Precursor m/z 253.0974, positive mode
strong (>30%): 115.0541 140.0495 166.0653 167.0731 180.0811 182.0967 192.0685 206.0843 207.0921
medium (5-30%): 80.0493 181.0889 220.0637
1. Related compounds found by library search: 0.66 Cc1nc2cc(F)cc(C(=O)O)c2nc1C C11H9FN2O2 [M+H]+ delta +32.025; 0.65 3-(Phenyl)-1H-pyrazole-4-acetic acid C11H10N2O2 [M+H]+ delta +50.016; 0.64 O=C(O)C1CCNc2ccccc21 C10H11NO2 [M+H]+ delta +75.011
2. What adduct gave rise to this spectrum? [M+H]+
3. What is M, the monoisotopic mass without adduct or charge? 252.0899
4. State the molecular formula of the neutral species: C15H12N2O2
5. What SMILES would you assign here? C1(=Cc2cccn2C)C(=O)NC(=O)c2ccccc21
6. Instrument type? Orbitrap ID-X
7. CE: NCE 60
